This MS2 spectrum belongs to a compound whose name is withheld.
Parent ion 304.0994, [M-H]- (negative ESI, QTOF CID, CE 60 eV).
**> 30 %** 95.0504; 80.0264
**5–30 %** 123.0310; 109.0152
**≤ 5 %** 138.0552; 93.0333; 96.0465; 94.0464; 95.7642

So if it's [M-H]-, the molecule itself is 304.0994 + 1.0073 = 305.1067 Da.
The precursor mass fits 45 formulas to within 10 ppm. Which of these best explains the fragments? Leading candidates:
C16H16FNO4 +1.1 ppm, 98%
C12H15N7OS +2.6 ppm, 99%
C13H17F2NO5 -2.6 ppm, 99%
C9H13F2N7O3 +6.2 ppm, 99%
C16H19NO3S -6.2 ppm, 99%
The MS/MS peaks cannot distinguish C16H16FNO4 from C12H15N7OS. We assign C16H16FNO4 (+1.1 ppm error, RDBE 9).
Working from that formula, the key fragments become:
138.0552 C7H8NO2-, loss of C9H7FO2
123.0310 C6H5NO2-, loss of C10H10FO2
109.0152 C5H3NO2-, loss of C11H12FO2
95.0504 C6H7O-, loss of C10H8FNO3
93.0333 C6H5O-, loss of C10H10FNO3
80.0264 C5H4O-, loss of C11H11FNO3
Assign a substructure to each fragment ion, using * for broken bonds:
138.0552 *NC(=O)c1ccoc1CC
109.0152 *NC(=O)c1ccoc1*
95.0504 *c1ccoc1CC
93.0333 *c1ccoc1CC
The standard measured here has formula C16H16FNO4 and structure CCc1occc1C(=O)NCC(C(=O)O)c1ccc(F)cc1.
